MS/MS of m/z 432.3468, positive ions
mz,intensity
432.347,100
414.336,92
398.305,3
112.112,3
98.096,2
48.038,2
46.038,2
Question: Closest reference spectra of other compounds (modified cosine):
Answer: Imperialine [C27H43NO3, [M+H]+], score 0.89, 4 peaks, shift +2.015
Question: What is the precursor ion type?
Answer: [M+H]+
Question: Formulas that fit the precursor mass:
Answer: C27H45NO3 (-1.0 ppm), C22H46ClN5O (+1.0 ppm), C21H46N5O2P (+1.4 ppm), C20H42FN7O2 (+2.6 ppm), C25H44F3NO (+4.7 ppm); 8 CHNOPSFCl formulas within 5 ppm
Question: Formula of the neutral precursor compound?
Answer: C27H45NO3
Question: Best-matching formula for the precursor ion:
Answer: C27H46NO3+
Question: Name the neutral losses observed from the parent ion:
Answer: H2O (water) to 414.336
Question: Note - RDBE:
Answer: 6
Question: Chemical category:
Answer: Steroids and steroid derivatives / Steroidal alkaloids
Question: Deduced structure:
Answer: CC1CCC2N(C1)CC1C3CC4C(CC(O)C5CC(O)CCC54C)C3CCC1C2(C)O
Question: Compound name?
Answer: Isoverticine
Question: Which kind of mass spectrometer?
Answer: Orbitrap ID-X, MSn scans merged into one pseudo-MS2
Question: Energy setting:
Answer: NCE 20/40/60 merged
